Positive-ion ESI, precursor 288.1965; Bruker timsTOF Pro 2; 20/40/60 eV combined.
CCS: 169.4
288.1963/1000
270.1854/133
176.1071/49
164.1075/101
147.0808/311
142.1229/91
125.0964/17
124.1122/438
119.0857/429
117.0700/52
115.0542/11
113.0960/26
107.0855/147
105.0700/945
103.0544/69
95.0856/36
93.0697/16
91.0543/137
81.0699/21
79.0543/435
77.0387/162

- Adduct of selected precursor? [M+H]+
- So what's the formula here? C18H25NO2
- What's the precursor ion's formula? C18H26NO2+
- Major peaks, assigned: 147.0808 C10H11O+, 124.1122 C8H14N+, 119.0857 C9H11+, 105.0700 C8H9+, 79.0543 C6H7+
- Annotation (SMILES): Cc1ccc(CCC(=O)N2CCC(O)C23CCCC3)cc1
- Any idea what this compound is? 1-{4-hydroxy-1-azaspiro[4.4]nonan-1-yl}-3-(4-methylphenyl)propan-1-one
